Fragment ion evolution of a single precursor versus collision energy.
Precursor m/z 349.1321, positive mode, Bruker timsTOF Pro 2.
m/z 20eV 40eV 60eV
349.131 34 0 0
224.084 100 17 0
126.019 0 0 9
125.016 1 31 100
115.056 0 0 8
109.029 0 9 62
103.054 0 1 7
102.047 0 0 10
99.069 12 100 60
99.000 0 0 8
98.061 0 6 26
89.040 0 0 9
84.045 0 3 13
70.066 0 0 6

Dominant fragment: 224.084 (C12H15ClNO+) at low energy, 125.016 (C7H6Cl+) at high energy.
{"adduct": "[M+H]+", "fragments": "224.084 C12H15ClNO+; 125.016 C7H6Cl+; 109.029 C6H5O2+; 99.069 C5H9NO+; 98.061 C5H8NO+; 84.045 C4H6NO+", "formula": "C18H21ClN2O3", "smiles": "c1(Cl)ccc(C(NC(=O)c2occc2C)C2CN(C)CCO2)cc1"}
